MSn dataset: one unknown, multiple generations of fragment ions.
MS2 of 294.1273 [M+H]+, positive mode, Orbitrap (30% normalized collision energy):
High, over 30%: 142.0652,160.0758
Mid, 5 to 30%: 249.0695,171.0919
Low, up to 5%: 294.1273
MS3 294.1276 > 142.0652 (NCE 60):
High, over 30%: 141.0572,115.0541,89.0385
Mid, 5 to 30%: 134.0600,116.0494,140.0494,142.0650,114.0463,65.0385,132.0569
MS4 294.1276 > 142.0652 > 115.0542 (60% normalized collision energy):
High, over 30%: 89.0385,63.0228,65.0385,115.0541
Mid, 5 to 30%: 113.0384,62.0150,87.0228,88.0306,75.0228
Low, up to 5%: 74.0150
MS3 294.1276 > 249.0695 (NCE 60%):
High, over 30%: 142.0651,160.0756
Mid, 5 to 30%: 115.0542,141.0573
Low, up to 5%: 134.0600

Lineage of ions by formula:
C14H20N3O2S+ -(C4H12N2O2S)-> C10H8N+ -(CHN)-> C9H7+
C14H20N3O2S+ -(C2H7N)-> C12H13N2O2S+
- Provide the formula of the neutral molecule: C14H19N3O2S
- Predicted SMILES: CN(C)S(=O)(=O)CCNCc1cccc2cccnc12
